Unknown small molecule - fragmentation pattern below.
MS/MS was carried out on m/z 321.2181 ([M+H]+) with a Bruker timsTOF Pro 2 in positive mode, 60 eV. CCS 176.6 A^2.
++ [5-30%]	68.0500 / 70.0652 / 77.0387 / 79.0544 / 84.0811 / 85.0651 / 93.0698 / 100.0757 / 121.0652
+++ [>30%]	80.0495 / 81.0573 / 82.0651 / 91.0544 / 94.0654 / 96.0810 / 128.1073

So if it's [M+H]+, the molecule itself is 321.2181 - 1.0073 = 320.2108 Da.
Candidates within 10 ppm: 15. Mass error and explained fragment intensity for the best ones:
C11H28N8OS +0.5 ppm, 77%
C18H28N2O3 +2.6 ppm, 100%
C16H25FN6 -5.2 ppm, 83%
C12H29N6O2P +5.8 ppm, 77%
Most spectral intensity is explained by C18H28N2O3; it sits at +2.6 ppm with RDBE 6.
Which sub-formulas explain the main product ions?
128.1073 C7H14NO+, loss of C11H15NO2
96.0810 C6H10N+, loss of C12H19NO3
94.0654 C6H8N+, loss of C12H21NO3
91.0544 C7H7+, loss of C11H22N2O3
81.0573 C5H7N+, loss of C13H22NO3
Possible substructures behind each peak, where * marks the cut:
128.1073 *CC1CC(OC)CN1C
96.0810 *CC1CC(*)CN1C
94.0654 *CC1CC(*)CN1C
91.0544 *c1cccc(C)c1
The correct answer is N-{[(2S,4S)-4-methoxy-1-methylpyrrolidin-2-yl]methyl}-N-methyl-3-(3-methylphenoxy)propanamide, C18H28N2O3, SMILES COC1CC(CN(C)C(=O)CCOc2cccc(C)c2)N(C)C1.
